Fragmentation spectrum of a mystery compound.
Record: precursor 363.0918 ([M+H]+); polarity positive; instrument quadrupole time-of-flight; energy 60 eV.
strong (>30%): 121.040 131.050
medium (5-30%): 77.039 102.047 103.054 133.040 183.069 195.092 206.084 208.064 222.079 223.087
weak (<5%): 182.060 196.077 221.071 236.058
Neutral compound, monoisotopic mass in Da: 362.0837
Formula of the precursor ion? C19H15N4O2S+
What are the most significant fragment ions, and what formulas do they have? 223.087 C14H11N2O+, 195.092 C13H11N2+, 131.050 C9H7O+, 121.040 C6H5N2O+, 103.054 C8H7+
Any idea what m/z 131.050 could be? C9H7O+
Q: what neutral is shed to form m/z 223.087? C5H4N2OS
Are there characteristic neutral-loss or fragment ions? 77.039 = phenyl
Which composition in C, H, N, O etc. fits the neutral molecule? C19H14N4O2S
Total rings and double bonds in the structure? 15
Predicted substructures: amide; thioether; benzene ring; pyridine; furan; pyrimidine
Any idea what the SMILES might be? O=C(Nc1ccncc1)c1oc2ccccc2c1CSc1ncccn1
Compound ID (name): N-(pyridin-4-yl)-3-[(pyrimidin-2-ylsulfanyl)methyl]-1-benzofuran-2-carboxamide
